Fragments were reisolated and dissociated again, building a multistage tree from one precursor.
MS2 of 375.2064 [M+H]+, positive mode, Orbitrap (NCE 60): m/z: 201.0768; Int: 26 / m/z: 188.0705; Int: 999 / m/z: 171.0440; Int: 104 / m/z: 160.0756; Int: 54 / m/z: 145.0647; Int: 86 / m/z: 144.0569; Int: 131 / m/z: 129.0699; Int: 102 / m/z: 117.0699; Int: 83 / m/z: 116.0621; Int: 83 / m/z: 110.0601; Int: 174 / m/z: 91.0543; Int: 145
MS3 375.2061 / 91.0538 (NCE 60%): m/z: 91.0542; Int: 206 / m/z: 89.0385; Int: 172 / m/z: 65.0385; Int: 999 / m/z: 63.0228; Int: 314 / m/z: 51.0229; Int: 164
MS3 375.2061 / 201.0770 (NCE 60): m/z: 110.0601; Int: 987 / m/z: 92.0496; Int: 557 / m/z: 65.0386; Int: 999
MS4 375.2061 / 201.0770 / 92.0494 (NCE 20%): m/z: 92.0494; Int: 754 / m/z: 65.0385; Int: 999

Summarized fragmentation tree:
C24H27N2O2+, minus C17H20N2O2 gives C7H7+
C24H27N2O2+, minus C12H16N gives C12H11NO2+, minus C6H5O2 gives C6H6N+
- Best-fit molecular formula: C24H26N2O2
- Candidate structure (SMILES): O=C1CCCc2cc(C(=O)N3CC(c4ccccc4)C4CCCC43)ccc2N1
